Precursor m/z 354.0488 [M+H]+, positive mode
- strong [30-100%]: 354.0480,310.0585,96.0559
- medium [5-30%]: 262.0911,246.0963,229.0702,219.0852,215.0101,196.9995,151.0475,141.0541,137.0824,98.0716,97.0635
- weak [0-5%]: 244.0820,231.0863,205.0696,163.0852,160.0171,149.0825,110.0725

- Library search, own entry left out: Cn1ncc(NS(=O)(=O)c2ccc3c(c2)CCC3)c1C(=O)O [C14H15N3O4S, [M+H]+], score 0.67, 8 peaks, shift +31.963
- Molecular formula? C10H10F3N5O4S
- Peak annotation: 310.0585 C9H11F3N5O2S+; 215.0101 C5H6F3N2O2S+; 160.0171 C4H6N3O2S+; 151.0475 C5H6F3N2+; 98.0716 C4H8N3+; 96.0559 C4H6N3+
- Detected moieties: carboxylic acid, sulfonamide, pyrazole, trifluoromethyl
- What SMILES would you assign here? Cn1ncc(NS(=O)(=O)c2cnn(CC(F)(F)F)c2)c1C(=O)O
- Best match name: 1-methyl-4-[1-(2,2,2-trifluoroethyl)-1H-pyrazole-4-sulfonamido]-1H-pyrazole-5-carboxylic acid
- MS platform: Bruker timsTOF Pro 2
- Collision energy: 20 eV
- Collision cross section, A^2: 175.8
